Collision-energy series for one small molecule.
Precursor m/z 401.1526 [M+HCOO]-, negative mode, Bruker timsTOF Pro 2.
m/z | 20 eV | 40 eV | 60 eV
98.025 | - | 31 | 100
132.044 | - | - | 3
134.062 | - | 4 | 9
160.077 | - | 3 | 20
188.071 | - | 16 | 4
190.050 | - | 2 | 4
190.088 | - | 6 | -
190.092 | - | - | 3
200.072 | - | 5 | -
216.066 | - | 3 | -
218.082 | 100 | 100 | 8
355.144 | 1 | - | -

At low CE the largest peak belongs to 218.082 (C12H12NO3-); by high CE, 98.025 (C4H4NO2-) is largest.
1. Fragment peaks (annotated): 218.082 C12H12NO3-, 188.071 C11H10NO2-, 160.077 C10H10NO-, 98.025 C4H4NO2-
2. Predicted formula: C20H21FN2O3
3. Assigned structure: c1(CO)cccc(CNC(=O)C2CC(=O)N(c3ccc(C)cc3F)C2)c1
